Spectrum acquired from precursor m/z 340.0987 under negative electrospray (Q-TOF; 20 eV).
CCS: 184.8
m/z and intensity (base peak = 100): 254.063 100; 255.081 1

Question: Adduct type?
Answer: [M-H]-
Question: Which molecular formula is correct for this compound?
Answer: C19H16FNO4
Question: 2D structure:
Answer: C1Cc2cc(-c3cc(F)cc(C#N)c3)c(OC(C)(C)C(=O)O)cc2O1
Question: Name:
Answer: 2-{[5-(3-cyano-5-fluorophenyl)-2,3-dihydro-1-benzofuran-6-yl]oxy}-2-methylpropanoic acid
